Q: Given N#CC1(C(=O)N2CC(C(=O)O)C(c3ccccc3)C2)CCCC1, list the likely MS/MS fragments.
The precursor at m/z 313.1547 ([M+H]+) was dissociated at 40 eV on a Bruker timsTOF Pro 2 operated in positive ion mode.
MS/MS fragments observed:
67.0542;62%,
94.0654;62%,
127.0541;16%,
128.0618;13%,
129.0704;100%,
145.0651;34%,
157.0655;35%,
172.0761;13%
Collision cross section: 173.6
